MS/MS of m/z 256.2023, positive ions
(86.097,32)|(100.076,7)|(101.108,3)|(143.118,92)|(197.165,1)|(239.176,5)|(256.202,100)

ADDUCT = [M+H]+
FORMULA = C13H25N3O2
FRAGMENTS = 239.176 C13H23N2O2+, 143.118 C7H15N2O+, 100.076 C5H10NO+, 86.097 C5H12N+
NEUTRAL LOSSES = H3N (ammonia) to 239.176
DIAGNOSTIC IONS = 86.097 = leucine/isoleucine immonium
SMILES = CC(=O)N1CCCN(C(=O)C(N)CC(C)C)CC1
INSTRUMENT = Bruker timsTOF Pro 2
COLLISION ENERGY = 20 eV
CCS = 158.6
